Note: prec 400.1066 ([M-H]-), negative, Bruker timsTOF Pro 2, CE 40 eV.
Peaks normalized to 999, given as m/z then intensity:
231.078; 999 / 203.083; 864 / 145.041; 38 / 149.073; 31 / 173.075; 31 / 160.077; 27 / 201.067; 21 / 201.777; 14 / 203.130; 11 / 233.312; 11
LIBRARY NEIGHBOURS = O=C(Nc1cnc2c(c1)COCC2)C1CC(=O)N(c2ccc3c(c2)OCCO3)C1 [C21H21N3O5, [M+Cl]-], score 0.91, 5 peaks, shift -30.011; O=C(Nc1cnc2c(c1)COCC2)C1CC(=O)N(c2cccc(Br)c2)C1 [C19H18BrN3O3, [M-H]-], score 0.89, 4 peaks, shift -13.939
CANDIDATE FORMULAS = C22H11N9 (+0.3 ppm), C20H20ClN3O4 (-0.9 ppm), C11H21F6N5S2 (-0.9 ppm), C13H16F5N5O4 (+4.1 ppm), C11H21F2N7O3S2 (+5.8 ppm); 159 CHNOPSFCl formulas within 10 ppm
FORMULA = C20H20ClN3O4
FRAGMENTS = 231.078 C12H11N2O3-; 203.083 C11H11N2O2-; 145.041 C8H5N2O-
GROUPS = amide, lactam, methoxy, benzene ring, pyridine, aryl chloride
SMILES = COc1ccc(Cl)cc1N1CC(C(=O)Nc2cnc3c(c2)COCC3)CC1=O
NAME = 1-(5-chloro-2-methoxyphenyl)-5-oxo-N-{5H,7H,8H-pyrano[4,3-b]pyridin-3-yl}pyrrolidine-3-carboxamide
